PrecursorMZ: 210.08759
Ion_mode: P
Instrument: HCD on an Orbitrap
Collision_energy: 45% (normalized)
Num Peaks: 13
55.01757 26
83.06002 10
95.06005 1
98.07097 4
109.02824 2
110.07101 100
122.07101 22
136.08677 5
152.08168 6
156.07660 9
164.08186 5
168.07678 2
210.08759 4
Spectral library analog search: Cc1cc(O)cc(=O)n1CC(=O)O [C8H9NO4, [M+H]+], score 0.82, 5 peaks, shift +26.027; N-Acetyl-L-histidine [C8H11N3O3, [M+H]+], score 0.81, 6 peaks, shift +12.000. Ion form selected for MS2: [M+H]+. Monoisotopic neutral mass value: 209.0800. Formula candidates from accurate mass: C9H11N3O3 (+1.3 ppm), C7H13F2N3S (+2.3 ppm), C6H12FN3O4 (-4.2 ppm). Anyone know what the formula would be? C9H11N3O3. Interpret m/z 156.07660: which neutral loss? C3H2O. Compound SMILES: Cc1cc2n(n1)CCC(=O)N2CC(=O)O. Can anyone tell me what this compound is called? 2-{2-methyl-5-oxo-4H,5H,6H,7H-pyrazolo[1,5-a]pyrimidin-4-yl}acetic acid.
